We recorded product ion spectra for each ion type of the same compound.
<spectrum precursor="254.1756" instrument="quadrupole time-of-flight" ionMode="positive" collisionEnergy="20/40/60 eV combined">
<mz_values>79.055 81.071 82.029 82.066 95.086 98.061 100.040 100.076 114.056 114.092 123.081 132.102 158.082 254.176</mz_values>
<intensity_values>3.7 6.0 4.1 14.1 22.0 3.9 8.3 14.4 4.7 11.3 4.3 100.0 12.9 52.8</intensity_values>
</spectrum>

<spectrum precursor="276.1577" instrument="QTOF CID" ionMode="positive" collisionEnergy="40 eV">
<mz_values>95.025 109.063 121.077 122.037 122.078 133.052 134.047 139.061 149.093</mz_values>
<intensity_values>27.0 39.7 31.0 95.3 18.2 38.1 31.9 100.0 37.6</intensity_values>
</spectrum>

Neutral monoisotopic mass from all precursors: 253.1683 from 254.1756 as [M+H]+, 253.1685 from 276.1577 as [M+Na]+.
Q: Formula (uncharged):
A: C14H23NO3
Q: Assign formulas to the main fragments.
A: from the [M+Na]+ precursor, 139.061 C5H10NNaO2+; 133.052 C8H7NO+; 122.037 C7H6O2+; 109.063 C5H10NaO+
Q: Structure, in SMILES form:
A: COC1CC(CO)N(C(=O)CC2=CCCCC2)C1
